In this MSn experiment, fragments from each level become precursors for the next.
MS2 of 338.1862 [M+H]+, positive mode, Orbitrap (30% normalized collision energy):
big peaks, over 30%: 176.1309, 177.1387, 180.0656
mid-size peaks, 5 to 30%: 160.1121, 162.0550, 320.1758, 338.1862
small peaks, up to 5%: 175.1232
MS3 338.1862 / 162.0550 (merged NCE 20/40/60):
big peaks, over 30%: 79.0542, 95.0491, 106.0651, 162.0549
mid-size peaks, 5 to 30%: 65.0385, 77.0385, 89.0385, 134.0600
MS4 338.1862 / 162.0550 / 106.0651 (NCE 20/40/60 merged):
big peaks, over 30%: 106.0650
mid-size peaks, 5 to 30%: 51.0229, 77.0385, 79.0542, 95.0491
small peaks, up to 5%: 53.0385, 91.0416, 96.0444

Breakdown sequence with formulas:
C20H24N3O2+, minus C11H16N2 gives C9H8NO2+, minus C2O2 gives C7H8N+
Formula: C20H23N3O2
Smiles: O=C(c1ccc(C2CC2)[nH]c1=O)N1CCCCCC1c1ccncc1
